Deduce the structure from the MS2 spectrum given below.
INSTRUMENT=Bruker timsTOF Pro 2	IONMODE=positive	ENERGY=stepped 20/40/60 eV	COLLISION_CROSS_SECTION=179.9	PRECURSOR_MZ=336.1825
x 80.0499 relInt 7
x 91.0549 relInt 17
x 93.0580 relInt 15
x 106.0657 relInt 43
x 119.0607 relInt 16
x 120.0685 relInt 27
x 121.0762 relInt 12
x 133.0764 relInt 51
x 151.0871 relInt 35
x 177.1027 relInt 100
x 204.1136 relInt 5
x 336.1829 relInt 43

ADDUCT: [M+H]+
NEUTRAL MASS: 335.1746
PRECURSOR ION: C19H22N5O+
FRAGMENTS: 177.1027 C10H13N2O+; 133.0764 C8H9N2+; 106.0657 C7H8N+
DIAGNOSTIC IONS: 91.0549 = benzyl/tropylium
FORMULA: C19H21N5O
RDBE: 12
GROUPS: tertiary amine, benzene ring, pyridine, morpholine
SMILES: c1ccc(Cn2ncnc2C2COCCN2Cc2ccncc2)cc1
